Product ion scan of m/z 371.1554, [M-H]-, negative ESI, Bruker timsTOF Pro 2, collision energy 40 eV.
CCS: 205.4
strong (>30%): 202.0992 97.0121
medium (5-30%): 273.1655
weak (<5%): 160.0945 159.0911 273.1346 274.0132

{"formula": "C19H24N4O2S", "rdbe": "10", "smiles": "CCNC(=O)c1ccc(N2CCC(NC(=O)c3ccc(C)s3)CC2)nc1"}
